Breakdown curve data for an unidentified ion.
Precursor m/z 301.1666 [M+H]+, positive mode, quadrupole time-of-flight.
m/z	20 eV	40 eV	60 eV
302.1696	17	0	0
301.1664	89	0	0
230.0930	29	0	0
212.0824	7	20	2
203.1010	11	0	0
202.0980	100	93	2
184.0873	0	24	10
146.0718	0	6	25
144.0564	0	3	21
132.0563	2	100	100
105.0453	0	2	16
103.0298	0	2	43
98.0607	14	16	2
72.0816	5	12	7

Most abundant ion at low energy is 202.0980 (C11H12N3O+); at high energy it is 132.0563 (C7H6N3+).
Major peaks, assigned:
230.0930 C12H12N3O2+, 212.0824 C12H10N3O+, 202.0980 C11H12N3O+, 184.0873 C11H10N3+, 146.0718 C8H8N3+, 144.0564 C8H6N3+, 132.0563 C7H6N3+, 105.0453 C6H5N2+
Formula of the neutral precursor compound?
C16H20N4O2
Candidate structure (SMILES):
N#Cc1ccnc(N2CCCC(O)(C(=O)N3CCCC3)C2)c1
